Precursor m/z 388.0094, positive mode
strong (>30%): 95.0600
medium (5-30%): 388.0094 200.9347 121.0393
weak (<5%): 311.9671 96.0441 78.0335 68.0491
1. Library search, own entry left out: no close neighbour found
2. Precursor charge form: [M+H]+
3. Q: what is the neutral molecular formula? C17H11BrFN3O2
4. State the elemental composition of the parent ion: C17H12BrFN3O2+
5. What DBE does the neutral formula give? 13
6. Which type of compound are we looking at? Organooxygen compounds / Carbonyl compounds
7. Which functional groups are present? amide; ketone; benzene ring; pyridine; aryl fluoride; aryl bromide
8. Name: ERK5-IN-2
9. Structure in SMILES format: O=C(Nc1cccnc1)c1cc(C(=O)c2c(F)cccc2Br)c[nH]1
10. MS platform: Orbitrap ID-X
11. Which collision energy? merged NCE 20/30/60
